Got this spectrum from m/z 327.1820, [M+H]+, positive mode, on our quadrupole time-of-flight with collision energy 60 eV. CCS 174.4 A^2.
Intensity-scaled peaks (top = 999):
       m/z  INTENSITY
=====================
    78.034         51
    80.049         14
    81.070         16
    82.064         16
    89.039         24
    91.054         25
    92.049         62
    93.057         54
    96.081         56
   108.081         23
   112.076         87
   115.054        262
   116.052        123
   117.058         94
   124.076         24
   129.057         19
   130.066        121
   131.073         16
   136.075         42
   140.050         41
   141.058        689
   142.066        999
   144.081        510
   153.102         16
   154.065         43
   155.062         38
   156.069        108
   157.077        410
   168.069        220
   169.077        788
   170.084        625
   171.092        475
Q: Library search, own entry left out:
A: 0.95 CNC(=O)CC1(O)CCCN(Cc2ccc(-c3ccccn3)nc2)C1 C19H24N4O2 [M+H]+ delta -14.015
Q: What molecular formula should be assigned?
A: C18H22N4O2
Q: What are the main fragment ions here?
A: 169.077 C11H9N2+; 142.066 C10H8N+; 141.058 C10H7N+
Q: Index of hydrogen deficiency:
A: 10
Q: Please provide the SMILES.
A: NC(=O)CC1(O)CCCN(Cc2ccc(-c3ccccn3)nc2)C1
